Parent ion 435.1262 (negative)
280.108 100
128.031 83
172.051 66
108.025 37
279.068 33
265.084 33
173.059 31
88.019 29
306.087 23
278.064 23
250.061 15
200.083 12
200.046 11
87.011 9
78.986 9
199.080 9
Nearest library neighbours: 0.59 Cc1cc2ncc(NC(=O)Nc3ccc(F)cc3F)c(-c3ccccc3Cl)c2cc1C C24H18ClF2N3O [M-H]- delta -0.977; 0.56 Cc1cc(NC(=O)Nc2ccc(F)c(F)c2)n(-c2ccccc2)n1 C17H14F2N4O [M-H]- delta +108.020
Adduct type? [M-H]-
State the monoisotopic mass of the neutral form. 436.1347
Anyone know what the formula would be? C23H18F2N4O3
Which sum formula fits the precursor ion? C23H17F2N4O3-
Major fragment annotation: 306.087 C17H12N3O3-; 280.108 C16H14N3O2-; 200.046 C10H6N3O2-; 173.059 C9H7N3O-; 172.051 C9H6N3O-; 128.031 C6H4F2N-; 108.025 C6H3FN-; 88.019 C6H2N-
Structural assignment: COc1ccc(-n2c(C)nc3ccc(NC(=O)Nc4cc(F)ccc4F)cc3c2=O)cc1
Instrument: Orbitrap ID-X, MSn scans merged into one pseudo-MS2
Energy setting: NCE 15/20/30/40/60 merged
